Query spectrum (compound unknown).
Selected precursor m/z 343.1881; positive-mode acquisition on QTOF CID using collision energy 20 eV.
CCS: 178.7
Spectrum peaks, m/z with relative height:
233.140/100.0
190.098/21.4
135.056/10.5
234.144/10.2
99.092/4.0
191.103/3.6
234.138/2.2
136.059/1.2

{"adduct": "[M+H]+", "formula": "C17H22N6O2", "smiles": "CN1CCN(C(=O)c2c[nH]nc2C2CC2)CC1c1nc(C2CC2)no1"}
